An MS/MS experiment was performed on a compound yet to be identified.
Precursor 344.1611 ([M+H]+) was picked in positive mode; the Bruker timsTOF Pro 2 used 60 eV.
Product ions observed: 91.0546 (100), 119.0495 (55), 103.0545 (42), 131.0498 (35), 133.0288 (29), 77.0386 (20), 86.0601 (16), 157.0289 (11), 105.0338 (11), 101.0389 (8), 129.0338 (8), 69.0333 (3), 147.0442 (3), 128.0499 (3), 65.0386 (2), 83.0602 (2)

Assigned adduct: [M+H]+. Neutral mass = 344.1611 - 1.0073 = 343.1538 Da.
Accurate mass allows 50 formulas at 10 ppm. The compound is C18H21N3O4 (+1.8 ppm, 10 rings plus double bonds).
Fragments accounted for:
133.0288 C8H5O2+, loss of C10H17N3O2
131.0498 C9H7O+, loss of C9H15N3O3
119.0495 C8H7O+, loss of C10H15N3O3
103.0545 C8H7+, loss of C10H15N3O4
91.0546 C7H7+, loss of C11H15N3O4; benzyl/tropylium
86.0601 C4H8NO+, loss of C14H14N2O3
77.0386 C6H5+, loss of C12H17N3O4; phenyl
Fragmentation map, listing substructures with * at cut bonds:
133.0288 *Cc1ccccc1C(=O)O*
119.0495 *Cc1ccccc1C(*)=O
91.0546 *Cc1ccccc1*
86.0601 *CCCNC(*)=O
Match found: C18H21N3O4 / CC(C)c1noc(CCCNC(=O)C2Cc3ccccc3C(=O)O2)n1
Spatial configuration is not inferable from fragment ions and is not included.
